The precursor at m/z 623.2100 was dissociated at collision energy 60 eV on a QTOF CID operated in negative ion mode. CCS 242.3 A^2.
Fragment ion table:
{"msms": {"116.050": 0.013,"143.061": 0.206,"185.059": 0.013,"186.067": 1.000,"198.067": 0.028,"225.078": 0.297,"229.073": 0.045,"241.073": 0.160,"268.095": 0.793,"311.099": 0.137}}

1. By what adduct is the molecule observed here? [2M-H]-
2. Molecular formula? C13H12N8O2
3. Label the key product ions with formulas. 268.095 C12H10N7O-, 241.073 C12H9N4O2-, 229.073 C11H9N4O2-, 225.078 C12H9N4O-, 186.067 C10H8N3O-, 143.061 C9H7N2-
4. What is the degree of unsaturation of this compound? 12
5. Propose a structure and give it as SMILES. NC(=O)c1cc(C(=O)NCc2nnn[nH]2)nn1-c1ccccc1
